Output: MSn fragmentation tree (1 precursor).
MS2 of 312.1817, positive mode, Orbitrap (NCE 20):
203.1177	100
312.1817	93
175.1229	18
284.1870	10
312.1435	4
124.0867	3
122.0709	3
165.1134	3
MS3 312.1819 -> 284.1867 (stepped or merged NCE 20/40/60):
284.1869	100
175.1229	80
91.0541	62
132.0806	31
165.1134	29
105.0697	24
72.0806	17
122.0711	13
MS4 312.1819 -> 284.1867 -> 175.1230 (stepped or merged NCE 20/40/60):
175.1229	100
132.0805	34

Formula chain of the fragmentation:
C17H22N5O+ -(CO)-> C16H22N5+ -(C5H7N3)-> C11H15N2+
- Give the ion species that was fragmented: [M+H]+
- Empirical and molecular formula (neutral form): C17H21N5O
- Structure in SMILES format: O=C1CN(Cc2nnc3n2CCC3)CCN1Cc1ccccc1
